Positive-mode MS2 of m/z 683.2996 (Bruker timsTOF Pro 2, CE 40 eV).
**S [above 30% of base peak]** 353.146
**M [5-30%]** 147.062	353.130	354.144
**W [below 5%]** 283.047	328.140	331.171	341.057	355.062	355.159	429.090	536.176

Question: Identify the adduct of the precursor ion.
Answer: [2M+Na]+
Question: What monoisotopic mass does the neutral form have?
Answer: 330.1555
Question: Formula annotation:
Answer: C16H21F3N2O2
Question: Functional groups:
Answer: amide; methoxy; tertiary amine; benzene ring; pyrrolidine; trifluoromethyl
Question: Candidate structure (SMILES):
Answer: COCc1ccccc1CNC(=O)C1CN(C)CC1C(F)(F)F
